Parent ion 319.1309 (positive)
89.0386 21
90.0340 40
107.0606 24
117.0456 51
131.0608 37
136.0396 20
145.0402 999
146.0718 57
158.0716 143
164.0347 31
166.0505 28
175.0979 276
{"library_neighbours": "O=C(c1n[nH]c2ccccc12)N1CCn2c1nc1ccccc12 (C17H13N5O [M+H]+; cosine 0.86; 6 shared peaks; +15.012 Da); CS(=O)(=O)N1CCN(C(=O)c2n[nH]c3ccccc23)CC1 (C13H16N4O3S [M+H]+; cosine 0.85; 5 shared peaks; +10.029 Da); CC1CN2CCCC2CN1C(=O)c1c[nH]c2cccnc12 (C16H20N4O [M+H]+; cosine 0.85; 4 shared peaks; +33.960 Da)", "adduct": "[M+H]+", "neutral_mass": "318.1229", "formula": "C17H14N6O", "precursor_ion": "C17H15N6O+", "fragments": "175.0979 C9H11N4+, 158.0716 C9H8N3+, 146.0718 C8H8N3+, 145.0402 C8H5N2O+, 117.0456 C7H5N2+", "groups": "amide; benzene ring; pyridine; pyrazole", "smiles": "O=C(NCc1ccnc(-n2cccn2)c1)c1n[nH]c2ccccc12", "instrument": "Bruker timsTOF Pro 2", "collision_energy": "40 eV", "ccs": "177.5"}
